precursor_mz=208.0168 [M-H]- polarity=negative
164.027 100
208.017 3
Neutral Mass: 209.0244
Candidate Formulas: C10H8ClNO2 (-1.3 ppm), C5H9Cl2N5 (+2.8 ppm), C6H6F3N3S (+3.0 ppm); 6 CHNOPSFCl formulas within 5 ppm
Formula: C10H8ClNO2
Fragments: 164.027 C9H7ClN-
Smiles: O=C(O)Cc1c[nH]c2cc(Cl)ccc12
Instrument: Orbitrap ID-X
Collision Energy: 15% (normalized)
